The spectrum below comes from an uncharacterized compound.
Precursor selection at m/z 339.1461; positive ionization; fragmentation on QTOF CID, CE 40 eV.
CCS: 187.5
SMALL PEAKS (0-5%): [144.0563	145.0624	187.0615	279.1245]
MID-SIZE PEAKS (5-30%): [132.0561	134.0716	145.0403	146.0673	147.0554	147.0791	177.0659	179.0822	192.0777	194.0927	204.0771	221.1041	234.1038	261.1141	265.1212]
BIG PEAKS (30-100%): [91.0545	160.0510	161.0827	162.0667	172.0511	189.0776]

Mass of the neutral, [M+H]+ basis: 339.1461 - 1.0073 = 338.1388 Da
10 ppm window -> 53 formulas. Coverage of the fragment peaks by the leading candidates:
C15H19FN4O4 -0.6 ppm, 100%
C16H23N2O4P -2.1 ppm, 100%
C18H18N4O3 +2.8 ppm, 100%
Parsimony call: C18H18N4O3 (+2.8 ppm, RDBE 12) beats C15H19FN4O4, which covers the fragments equally but needs more heteroatom kinds.
Explained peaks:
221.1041 C10H13N4O2+, loss of C8H6O
189.0776 C9H9N4O+, loss of C9H10O2
177.0659 C9H9N2O2+, loss of C9H10N2O
172.0511 C9H6N3O+, loss of C9H13NO2
161.0827 C8H9N4+, loss of C10H10O3
147.0554 C8H7N2O+, loss of C10H12N2O2
91.0545 C7H7+, loss of C11H12N4O3; benzyl/tropylium
Fragment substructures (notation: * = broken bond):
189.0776 *Nc1cccc(NCc2noc(*)n2)c1
177.0659 *CNc1cccc(NC(=O)OC)c1
172.0511 *c1cccc(NCc2noc(*)n2)c1
147.0554 *CNc1cccc(NC(*)=O)c1
Verdict: methyl N-(3-{[(5-benzyl-1,2,4-oxadiazol-3-yl)methyl]amino}phenyl)carbamate, formula C18H18N4O3, SMILES COC(=O)Nc1cccc(NCc2noc(Cc3ccccc3)n2)c1.
Alternative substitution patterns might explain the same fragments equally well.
